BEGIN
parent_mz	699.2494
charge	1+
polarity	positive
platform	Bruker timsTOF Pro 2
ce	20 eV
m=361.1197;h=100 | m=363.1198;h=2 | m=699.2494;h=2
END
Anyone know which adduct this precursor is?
[2M+Na]+
What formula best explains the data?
C16H22N2O4S
